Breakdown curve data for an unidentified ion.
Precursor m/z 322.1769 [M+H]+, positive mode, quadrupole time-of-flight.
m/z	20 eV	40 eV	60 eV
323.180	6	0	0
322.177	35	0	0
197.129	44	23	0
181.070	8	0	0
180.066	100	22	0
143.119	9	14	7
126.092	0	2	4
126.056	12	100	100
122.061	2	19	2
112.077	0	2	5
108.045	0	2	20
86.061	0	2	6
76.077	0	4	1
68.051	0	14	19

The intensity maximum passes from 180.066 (C9H10NO3+) at low energy to 126.056 (C6H8NO2+) at high energy.
{"fragments": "197.129 C10H17N2O2+; 180.066 C9H10NO3+; 143.119 C7H15N2O+; 126.056 C6H8NO2+; 122.061 C7H8NO+; 108.045 C6H6NO+; 68.051 C4H6N+", "formula": "C16H23N3O4", "smiles": "Cc1cc(O)cc(=O)n1CCC(=O)N1CC2OCCN(C)C2C1"}
